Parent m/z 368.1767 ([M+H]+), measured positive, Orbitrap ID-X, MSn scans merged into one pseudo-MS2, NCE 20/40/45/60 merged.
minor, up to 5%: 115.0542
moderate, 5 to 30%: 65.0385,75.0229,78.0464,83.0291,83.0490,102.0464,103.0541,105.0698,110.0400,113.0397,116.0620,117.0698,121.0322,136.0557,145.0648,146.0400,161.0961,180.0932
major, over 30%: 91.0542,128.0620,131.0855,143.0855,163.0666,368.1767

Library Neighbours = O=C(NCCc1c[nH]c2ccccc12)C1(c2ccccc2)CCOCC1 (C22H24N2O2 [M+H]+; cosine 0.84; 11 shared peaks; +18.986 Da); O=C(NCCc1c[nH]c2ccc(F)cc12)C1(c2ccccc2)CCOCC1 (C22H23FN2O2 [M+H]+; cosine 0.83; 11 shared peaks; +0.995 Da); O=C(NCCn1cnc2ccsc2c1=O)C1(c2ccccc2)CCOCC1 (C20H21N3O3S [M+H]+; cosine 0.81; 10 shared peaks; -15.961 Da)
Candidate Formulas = C21H22FN3O2 (-0.5 ppm), C18H26ClF4N (+1.2 ppm), C13H24ClF2N7O (-1.3 ppm), C9H25F3N7O3P (-3.9 ppm); 31 CHNOPSFCl formulas within 5 ppm
Formula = C21H22FN3O2
Fragments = 163.0666 C9H8FN2+; 161.0961 C11H13O+; 143.0855 C11H11+; 131.0855 C10H11+; 117.0698 C9H9+; 105.0698 C8H9+; 91.0542 C7H7+; 65.0385 C5H5+
Smiles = Cn1c(CNC(=O)C2(c3ccccc3)CCOCC2)nc2cc(F)ccc21
